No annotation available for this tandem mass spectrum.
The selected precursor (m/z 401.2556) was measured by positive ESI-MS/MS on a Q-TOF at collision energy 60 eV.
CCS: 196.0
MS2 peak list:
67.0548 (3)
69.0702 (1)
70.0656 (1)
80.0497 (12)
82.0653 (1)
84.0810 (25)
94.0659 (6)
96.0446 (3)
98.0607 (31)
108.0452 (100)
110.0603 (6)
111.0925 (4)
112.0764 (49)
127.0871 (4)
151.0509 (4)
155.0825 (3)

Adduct [M+H]+ -> M = 401.2556 - 1.0073 = 400.2483 Da
Formula: C22H32N4O3, +2.2 ppm, RDBE 9 (one of 52 candidates at 10 ppm).
Fragment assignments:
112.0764 C6H10NO+, loss of C16H23N3O2
108.0452 C6H6NO+, loss of C16H27N3O2
98.0607 C5H8NO+, loss of C17H25N3O2
84.0810 C5H10N+, loss of C17H23N3O3; tetrahydropyridinium (piperidine type)
80.0497 C5H6N+, loss of C17H27N3O3
Give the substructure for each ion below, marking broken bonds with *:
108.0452 *Cc1ccc(O*)nc1
98.0607 *C(=O)N1CCCC1
84.0810 *C1CCN(*)CC1
Match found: C22H32N4O3 / O=C(NCc1ccc(OC2CCCC2)nc1)C1CCN(C(=O)N2CCCC2)CC1
